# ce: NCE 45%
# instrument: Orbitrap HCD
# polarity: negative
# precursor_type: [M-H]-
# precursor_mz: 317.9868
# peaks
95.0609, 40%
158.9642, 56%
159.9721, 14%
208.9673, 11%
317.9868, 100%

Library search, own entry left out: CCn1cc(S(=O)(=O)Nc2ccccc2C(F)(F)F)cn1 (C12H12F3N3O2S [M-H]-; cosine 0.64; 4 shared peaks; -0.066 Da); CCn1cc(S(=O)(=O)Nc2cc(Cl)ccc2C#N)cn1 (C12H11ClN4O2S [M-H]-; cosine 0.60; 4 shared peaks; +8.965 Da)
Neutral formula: C11H11Cl2N3O2S
What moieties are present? aniline nitrogen, sulfonamide, benzene ring, pyrazole, aryl chloride
Connectivity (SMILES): Cc1nn(C)cc1S(=O)(=O)Nc1ccc(Cl)c(Cl)c1
